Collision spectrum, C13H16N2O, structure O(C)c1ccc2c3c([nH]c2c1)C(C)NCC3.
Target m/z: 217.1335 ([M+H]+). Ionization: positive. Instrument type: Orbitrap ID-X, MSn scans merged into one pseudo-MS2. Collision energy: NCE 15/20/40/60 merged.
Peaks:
strong (>30%): 173.0835 188.1069 200.1069
medium (5-30%): 130.0650 144.0806 145.0885 156.0806 157.0884 158.0599 170.0600 185.0834 217.1334
